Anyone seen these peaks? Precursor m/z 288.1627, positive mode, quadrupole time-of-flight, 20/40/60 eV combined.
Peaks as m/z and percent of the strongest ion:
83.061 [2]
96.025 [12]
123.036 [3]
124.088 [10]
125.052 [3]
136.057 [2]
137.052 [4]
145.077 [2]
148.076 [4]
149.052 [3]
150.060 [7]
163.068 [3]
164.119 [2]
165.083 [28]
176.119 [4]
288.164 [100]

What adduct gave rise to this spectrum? [M+H]+. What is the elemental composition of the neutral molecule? C15H18FN5. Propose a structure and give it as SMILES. Cc1cc(NC2CCN(c3ncccc3F)C2)nc(C)n1. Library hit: N-[1-(3-fluoropyridin-2-yl)pyrrolidin-3-yl]-2,6-dimethylpyrimidin-4-amine.
